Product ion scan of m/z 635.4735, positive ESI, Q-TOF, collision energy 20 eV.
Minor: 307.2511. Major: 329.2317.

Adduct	[2M+Na]+
Neutral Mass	306.2420
Formula	C17H30N4O
